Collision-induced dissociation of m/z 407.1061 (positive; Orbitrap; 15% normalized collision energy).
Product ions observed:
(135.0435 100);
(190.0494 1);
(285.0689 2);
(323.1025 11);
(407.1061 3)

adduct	[M+H]+
formula	C22H18N2O4S
rdbe	15
smiles	O=C1C(c2cccs2)N(Cc2ccc3c(c2)OCO3)C(=O)CN1c1ccccc1
name	4-[(2H-1,3-BENZODIOXOL-5-YL)METHYL]-1-PHENYL-3-(THIOPHEN-2-YL)PIPERAZINE-2,5-DIONE
